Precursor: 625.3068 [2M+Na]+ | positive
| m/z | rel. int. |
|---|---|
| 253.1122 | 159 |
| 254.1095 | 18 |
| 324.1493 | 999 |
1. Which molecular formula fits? C17H20FN3O
2. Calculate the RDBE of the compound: 9
3. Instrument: Bruker timsTOF Pro 2
4. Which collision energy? 40 eV
5. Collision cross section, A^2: 253.4
